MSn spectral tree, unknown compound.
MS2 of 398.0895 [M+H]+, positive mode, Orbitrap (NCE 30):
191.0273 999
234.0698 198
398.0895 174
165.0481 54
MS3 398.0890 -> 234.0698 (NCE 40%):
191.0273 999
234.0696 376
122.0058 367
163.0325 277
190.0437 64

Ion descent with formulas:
C16H15F3N5O2S+ -(C5H3F3N2O)-> C11H12N3OS+
formula	C16H14F3N5O2S
smiles	Cn1nc(-c2cccs2)cc1C(=O)NCCn1nc(C(F)(F)F)ccc1=O
